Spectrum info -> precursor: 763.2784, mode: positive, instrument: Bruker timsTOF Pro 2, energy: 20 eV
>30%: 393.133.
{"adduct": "[2M+Na]+", "formula": "C19H19FN4O3"}
